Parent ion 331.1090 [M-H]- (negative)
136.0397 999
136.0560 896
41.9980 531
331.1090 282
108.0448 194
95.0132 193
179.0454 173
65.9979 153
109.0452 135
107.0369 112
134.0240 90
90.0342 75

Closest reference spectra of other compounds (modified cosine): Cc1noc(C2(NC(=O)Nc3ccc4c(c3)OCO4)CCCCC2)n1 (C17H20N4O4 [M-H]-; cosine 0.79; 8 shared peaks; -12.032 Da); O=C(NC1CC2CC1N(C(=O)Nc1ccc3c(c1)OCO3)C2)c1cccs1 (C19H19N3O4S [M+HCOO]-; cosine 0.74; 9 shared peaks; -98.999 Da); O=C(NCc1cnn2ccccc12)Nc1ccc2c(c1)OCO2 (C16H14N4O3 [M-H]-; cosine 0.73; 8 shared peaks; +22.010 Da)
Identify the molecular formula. C17H17FN2O4
Q: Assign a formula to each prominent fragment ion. 136.0560 C8H7FN-; 136.0397 C7H6NO2-; 41.9980 CNO-
Q: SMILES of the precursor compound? COC(CNC(=O)Nc1ccc2c(c1)OCO2)c1cccc(F)c1
Which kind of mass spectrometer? Orbitrap ID-X
Which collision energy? stepped or merged NCE 15/20/30/60
